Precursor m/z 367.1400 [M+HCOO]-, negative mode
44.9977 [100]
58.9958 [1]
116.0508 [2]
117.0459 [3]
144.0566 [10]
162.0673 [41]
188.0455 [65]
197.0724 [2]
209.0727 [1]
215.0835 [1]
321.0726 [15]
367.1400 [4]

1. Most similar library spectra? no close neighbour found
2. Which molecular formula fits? C18H18N4O2
3. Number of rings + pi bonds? 12
4. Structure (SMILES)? O=C(NCCc1ccccc1)NCc1nccnc1-c1ccoc1
5. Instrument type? Orbitrap ID-X
6. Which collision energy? merged NCE 15/20/60
